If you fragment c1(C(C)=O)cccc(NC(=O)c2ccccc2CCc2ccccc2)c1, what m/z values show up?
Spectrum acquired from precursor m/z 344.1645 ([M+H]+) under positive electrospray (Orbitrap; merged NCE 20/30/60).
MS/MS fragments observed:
91.054[8.6] [C7H7+], 103.054[100.0] [C8H7+], 105.070[8.6] [C8H9+], 131.049[54.0] [C9H7O+], 162.055[7.4] [C9H8NO2+], 191.085[3.5] [C15H11+], 194.072[2.4] [C14H10O+], 209.096[55.4] [C15H13O+], 266.118[5.7] [C17H16NO2+], 344.164[41.7] [C23H22NO2+]
